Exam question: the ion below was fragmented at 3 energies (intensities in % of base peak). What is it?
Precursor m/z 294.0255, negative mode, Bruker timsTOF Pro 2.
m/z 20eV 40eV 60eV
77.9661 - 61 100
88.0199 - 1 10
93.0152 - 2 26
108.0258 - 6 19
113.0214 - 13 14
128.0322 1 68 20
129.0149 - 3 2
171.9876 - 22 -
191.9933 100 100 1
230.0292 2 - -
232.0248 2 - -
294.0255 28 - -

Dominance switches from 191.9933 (C6H4F2NO2S-) to 77.9661 (NO2S-) across the collision energy range.
Question: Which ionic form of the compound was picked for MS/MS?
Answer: [M-H]-
Question: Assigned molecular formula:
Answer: C10H11F2NO5S
Question: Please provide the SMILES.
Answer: CC(O)(CNS(=O)(=O)c1cc(F)ccc1F)C(=O)O
